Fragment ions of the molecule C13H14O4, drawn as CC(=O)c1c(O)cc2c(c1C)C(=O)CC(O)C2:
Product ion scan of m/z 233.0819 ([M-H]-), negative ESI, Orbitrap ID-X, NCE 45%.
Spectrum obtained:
strong (>30%): 149.0610 163.0766 191.0712 233.0814
medium (5-30%): 59.0138 121.0661 147.0818 173.0608 189.0920 215.0709
weak (<5%): 147.0454 189.0556
